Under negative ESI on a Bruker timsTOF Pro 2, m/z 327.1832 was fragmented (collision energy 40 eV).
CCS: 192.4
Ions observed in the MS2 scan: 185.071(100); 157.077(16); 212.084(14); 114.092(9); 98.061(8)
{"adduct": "[M-H]-", "candidate_formulas": "C18H24N4O2 (+1.7 ppm), C15H30F2O3S (+6.4 ppm), C11H29FN6S2 (+7.8 ppm), C16H23F3N4 (+9.1 ppm); 30 CHNOPSFCl formulas within 10 ppm", "formula": "C18H24N4O2", "fragments": "212.084 C12H10N3O-, 185.071 C11H9N2O-, 157.077 C10H9N2-, 114.092 C6H12NO-, 98.061 C5H8NO-", "smiles": "Cc1ccc(-n2cc(NC(=O)N3CCC(C)(O)CC3)cn2)c(C)c1"}
